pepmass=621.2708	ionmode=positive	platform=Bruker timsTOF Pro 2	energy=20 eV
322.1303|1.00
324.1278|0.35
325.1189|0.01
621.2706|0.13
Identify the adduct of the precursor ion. [2M+Na]+. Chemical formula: C14H22ClN3O2. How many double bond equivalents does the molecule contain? 5.
